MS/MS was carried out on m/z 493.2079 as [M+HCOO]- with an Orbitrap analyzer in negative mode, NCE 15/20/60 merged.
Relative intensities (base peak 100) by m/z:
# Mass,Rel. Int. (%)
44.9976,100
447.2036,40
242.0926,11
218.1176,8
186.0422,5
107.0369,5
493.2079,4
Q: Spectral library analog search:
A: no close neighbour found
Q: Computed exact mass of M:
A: 448.2111
Q: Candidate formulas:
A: C27H35Cl2F (-0.6 ppm), C17H35ClF2N4O3S (+2.3 ppm), C25H28N4O4 (-3.0 ppm), C17H30ClFN8O3 (-3.7 ppm), C17H37FN2O6S2 (+4.4 ppm); 82 CHNOPSFCl formulas within 5 ppm
Q: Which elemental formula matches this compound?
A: C25H28N4O4
Q: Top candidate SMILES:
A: COc1ccc(-n2nc(N3CCCC(C(=O)NCc4cccc(OC)c4)C3)ccc2=O)cc1
Q: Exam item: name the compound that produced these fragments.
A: 1-[1-(4-METHOXYPHENYL)-6-OXO-1,6-DIHYDROPYRIDAZIN-3-YL]-N-[(3-METHOXYPHENYL)METHYL]PIPERIDINE-3-CARBOXAMIDE
